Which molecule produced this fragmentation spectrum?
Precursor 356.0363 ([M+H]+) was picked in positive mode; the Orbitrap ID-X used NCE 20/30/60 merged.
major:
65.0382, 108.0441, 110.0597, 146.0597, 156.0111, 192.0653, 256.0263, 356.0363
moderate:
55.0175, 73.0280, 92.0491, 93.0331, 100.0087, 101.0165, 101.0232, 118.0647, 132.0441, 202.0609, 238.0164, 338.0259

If [M+H]+ is correct, the neutral compound is 356.0363 - 1.0073 = 355.0290 Da.
Filtering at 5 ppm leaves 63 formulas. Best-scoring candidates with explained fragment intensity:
C11H15FNO7PS -0.2 ppm, 91%
C7H11F5N5O2PS -0.3 ppm, 100%
C10H11F2N3O7S +1.3 ppm, 96%
C13H13N3O5S2 -1.8 ppm, 100%
C11H7F2N7O3S -2.5 ppm, 100%
Fragment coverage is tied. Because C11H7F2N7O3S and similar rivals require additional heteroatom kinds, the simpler C13H13N3O5S2 is chosen (-1.8 ppm; RDBE 9).
My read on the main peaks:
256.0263 C10H10NO5S+, loss of C3H4N2S
192.0653 C10H10NO3+, loss of C3H4N2O2S2
156.0111 C6H6NO2S+, loss of C7H8N2O3S
146.0597 C9H8NO+, loss of C4H6N2O4S2
100.0087 C3H4N2S+, loss of C10H10NO5S
92.0491 C6H6N+, loss of C7H8N2O5S2
55.0175 C3H3O+, loss of C10H11N3O4S2
Assigned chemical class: Benzene and substituted derivatives / Benzenesulfonamides
Assigned: succinylsulfathiazole / C13H13N3O5S2 / O=C(O)CCC(=O)Nc1ccc(S(=O)(=O)Nc2nccs2)cc1
